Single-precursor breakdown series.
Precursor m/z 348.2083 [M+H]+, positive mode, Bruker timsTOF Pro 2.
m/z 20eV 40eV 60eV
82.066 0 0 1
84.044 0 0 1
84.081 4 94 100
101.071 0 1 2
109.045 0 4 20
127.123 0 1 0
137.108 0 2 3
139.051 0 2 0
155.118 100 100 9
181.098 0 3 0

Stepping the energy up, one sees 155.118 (C8H15N2O+) lose its lead to 84.081 (C5H10N+).
FORMULA	C19H26FN3O2
SMILES	CCC(Cc1ccc(F)cc1)NC(=O)NC1CCN(C2CCC2)C1=O
